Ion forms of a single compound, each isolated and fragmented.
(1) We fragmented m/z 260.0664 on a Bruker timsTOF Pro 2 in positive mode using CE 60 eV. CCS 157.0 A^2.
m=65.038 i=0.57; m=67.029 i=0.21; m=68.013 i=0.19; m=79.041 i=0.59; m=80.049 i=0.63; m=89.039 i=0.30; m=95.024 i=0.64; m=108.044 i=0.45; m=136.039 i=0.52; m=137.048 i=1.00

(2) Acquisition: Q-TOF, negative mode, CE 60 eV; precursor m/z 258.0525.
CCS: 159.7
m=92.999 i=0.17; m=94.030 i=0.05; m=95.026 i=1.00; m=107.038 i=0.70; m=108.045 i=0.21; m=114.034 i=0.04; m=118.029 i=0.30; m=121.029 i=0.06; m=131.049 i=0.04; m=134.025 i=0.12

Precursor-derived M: 259.0591 from 260.0664 as [M+H]+, 259.0598 from 258.0525 as [M-H]-.
- Neutral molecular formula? C12H9N3O4
- What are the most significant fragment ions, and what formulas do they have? from the [M-H]- precursor, 134.025 C7H4NO2-; 118.029 C7H4NO-; 108.045 C6H6NO-; 107.038 C6H5NO-; 95.026 C4H3N2O-
- SMILES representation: c1c(NC(=O)c2ccc(=O)[nH]n2)ccc2c1OCO2
- Structure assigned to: N-(1,3-dioxaindan-5-yl)-6-oxo-1,6-dihydropyridazine-3-carboxamide
